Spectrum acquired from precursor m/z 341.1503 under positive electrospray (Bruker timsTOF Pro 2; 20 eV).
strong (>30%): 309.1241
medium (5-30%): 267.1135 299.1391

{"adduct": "[M+H]+", "formula": "C19H20N2O4", "precursor_ion": "C19H21N2O4+", "groups": "ester; amide; methoxy; benzene ring", "smiles": "COC(=O)c1ccc(C)c(NC(=O)Cc2ccc(NC(C)=O)cc2)c1"}
